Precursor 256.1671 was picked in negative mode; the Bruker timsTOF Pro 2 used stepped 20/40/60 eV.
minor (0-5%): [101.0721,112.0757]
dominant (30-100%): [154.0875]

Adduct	[M-H]-
Candidate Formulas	C12H23N3O3 (+1.7 ppm), C10H20FN7 (-8.0 ppm), C12H23F4N (-8.9 ppm)
Formula	C12H23N3O3
Fragments	154.0875 C8H12NO2-; 101.0721 C4H9N2O-
Smiles	CC(C)NC(=O)NC(CC(N)=O)C1CCOCC1
